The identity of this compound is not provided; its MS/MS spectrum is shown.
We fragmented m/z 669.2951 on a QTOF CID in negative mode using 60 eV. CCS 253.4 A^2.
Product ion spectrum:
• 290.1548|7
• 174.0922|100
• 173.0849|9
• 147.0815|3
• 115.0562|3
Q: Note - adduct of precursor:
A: [2M-H]-
Q: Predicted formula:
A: C21H21NO3
Q: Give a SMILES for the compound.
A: O=C(O)Cc1cccc(C(=O)N(C2CC2)C2CCc3ccccc32)c1
